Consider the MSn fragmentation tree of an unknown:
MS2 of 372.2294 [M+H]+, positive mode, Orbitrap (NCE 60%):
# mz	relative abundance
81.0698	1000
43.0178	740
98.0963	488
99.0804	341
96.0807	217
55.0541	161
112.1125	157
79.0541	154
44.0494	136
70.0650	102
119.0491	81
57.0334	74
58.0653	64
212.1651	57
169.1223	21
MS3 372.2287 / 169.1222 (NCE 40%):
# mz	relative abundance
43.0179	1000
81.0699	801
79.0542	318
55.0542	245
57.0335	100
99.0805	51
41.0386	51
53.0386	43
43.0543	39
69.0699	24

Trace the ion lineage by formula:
C21H30N3O3+, minus C11H13N3O gives C10H17O2+
{"formula": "C21H29N3O3", "smiles": "Cc1ccc(-c2nnc(CN3CCC(OCC4CCCCO4)CC3)o2)cc1"}
